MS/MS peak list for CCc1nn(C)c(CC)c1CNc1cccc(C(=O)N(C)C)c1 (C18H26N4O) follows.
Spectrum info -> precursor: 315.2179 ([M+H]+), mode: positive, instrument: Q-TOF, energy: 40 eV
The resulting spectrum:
123.092[8] "C7H11N2+"
136.100[3] "C8H12N2+"
139.124[5] "C8H15N2+"
149.108[2] "C9H13N2+"
151.124[100] "C9H15N2+"
Collision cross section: 172.5
